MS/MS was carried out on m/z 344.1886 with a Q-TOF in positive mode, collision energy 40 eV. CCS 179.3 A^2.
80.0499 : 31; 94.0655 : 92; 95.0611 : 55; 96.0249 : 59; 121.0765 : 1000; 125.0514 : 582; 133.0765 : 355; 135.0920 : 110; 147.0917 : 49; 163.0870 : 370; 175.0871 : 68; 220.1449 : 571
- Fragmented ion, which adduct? [M+H]+
- State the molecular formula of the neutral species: C18H22FN5O
- Annotated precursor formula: C18H23FN5O+
- Write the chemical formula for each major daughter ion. 220.1449 C12H18N3O+, 163.0870 C9H11N2O+, 133.0765 C8H9N2+, 125.0514 C6H6FN2+, 121.0765 C7H9N2+
- Connectivity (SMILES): n1(C)cc(C2C(CNc3ccc(F)cn3)CCC(=O)N2C2CC2)cn1
- What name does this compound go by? (5R,6S)-1-cyclopropyl-5-{[(5-fluoropyridin-2-yl)amino]methyl}-6-(1-methyl-1H-pyrazol-4-yl)piperidin-2-one
